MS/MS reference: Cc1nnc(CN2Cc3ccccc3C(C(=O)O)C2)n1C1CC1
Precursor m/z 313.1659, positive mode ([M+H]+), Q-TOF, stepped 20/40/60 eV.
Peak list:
#m/z (Th)	Abundance	label
103.055	0.08	C8H7+
115.055	0.04	C9H7+
117.070	0.06	C9H9+
130.066	0.10	C9H8N+
132.082	0.23	C9H10N+
162.092	0.09	C10H12NO+
190.087	1.00	C11H12NO2+
313.166	0.24	C17H21N4O2+
CCS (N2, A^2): 171.7
